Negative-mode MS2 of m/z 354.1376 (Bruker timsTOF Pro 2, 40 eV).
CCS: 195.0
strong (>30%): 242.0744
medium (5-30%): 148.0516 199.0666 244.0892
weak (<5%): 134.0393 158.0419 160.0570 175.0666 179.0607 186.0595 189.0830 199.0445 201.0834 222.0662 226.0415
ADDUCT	[M-H]-
NEUTRAL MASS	355.1445
FORMULA	C18H18FN5O2
FRAGMENTS	244.0892 C13H11FN3O-; 199.0666 C12H8FN2-; 148.0516 C7H6N3O-
SMILES	Cc1nn(-c2ccc(F)cc2)c(C)c1C(=O)NCc1nc(C2CC2)no1
